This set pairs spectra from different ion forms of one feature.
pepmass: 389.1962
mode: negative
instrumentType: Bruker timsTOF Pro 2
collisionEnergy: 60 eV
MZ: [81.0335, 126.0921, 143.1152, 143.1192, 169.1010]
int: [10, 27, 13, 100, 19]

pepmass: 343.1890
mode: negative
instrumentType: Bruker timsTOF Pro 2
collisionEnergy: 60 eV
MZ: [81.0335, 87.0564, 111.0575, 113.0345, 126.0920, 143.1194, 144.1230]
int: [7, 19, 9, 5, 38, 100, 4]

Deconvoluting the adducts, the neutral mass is 344.1980 from 389.1962 as [M+HCOO]-; 344.1963 from 343.1890 as [M-H]-.
formula	C17H24N6O2
fragments	from the [M-H]- precursor, 143.1194 C7H15N2O-, 126.0920 C7H12NO-, 113.0345 C4H5N2O2-, 87.0564 C3H7N2O-, 81.0335 C5H5O-
name	N-tert-butyl-2-[({1-[(pyridin-2-yl)methyl]-1H-pyrazol-4-yl}carbamoyl)amino]propanamide
smiles	CC(NC(=O)Nc1cnn(Cc2ccccn2)c1)C(=O)NC(C)(C)C
